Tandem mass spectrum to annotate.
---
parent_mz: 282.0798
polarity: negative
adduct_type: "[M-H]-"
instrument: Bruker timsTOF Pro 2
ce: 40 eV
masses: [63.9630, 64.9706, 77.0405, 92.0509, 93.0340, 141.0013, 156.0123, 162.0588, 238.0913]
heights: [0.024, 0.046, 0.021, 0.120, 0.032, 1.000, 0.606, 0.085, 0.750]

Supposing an [M-H]- ion, M works out to 282.0798 + 1.0073 = 283.0871 Da.
Of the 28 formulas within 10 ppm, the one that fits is C13H17NO4S (-2.7 ppm, RDBE 6).
Fragment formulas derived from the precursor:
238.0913 C12H16NO2S-, loss of carbon dioxide (CO2)
162.0588 C6H12NO2S-, loss of C7H4O2
156.0123 C6H6NO2S-, loss of C7H10O2
141.0013 C6H5O2S-, loss of C7H11NO2
93.0340 C6H5O-, loss of C7H11NO3S
64.9706 HO2S-, loss of C13H15NO2
Each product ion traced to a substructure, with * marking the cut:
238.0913 *CC1CCCCN1S(=O)(=O)c1ccccc1
162.0588 *CC1CCCCN1S(*)(=O)=O
156.0123 *N(*)S(=O)(=O)c1ccccc1
141.0013 *S(=O)(=O)c1ccccc1
Confirmed: O=C(O)CC1CCCCN1S(=O)(=O)c1ccccc1 (C13H17NO4S).
